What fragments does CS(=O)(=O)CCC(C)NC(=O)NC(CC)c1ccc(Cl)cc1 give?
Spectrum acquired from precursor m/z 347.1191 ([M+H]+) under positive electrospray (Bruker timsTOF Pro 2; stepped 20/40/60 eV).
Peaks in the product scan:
62.990[3] CH3OS+;81.001[64] CH5O2S+;89.039[4] C7H5+
125.016[94] C7H6Cl+;135.048[28] C5H11O2S+;152.075[100] C5H14NO2S+
153.047[27] C9H10Cl+;195.081[7]
